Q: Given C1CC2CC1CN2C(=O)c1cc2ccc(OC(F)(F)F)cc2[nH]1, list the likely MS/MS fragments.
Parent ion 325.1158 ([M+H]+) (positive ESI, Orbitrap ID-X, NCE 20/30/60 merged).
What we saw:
intense, above 30% of base peak: 79.054 [C6H7+] / 80.049 [C5H6N+] / 81.070 [C6H9+] / 124.076 [C7H10NO+] / 325.116 [C16H16F3N2O2+]. moderate, 5-30%: 98.096 [C6H12N+] / 173.021 / 228.027 [C10H5F3NO2+].
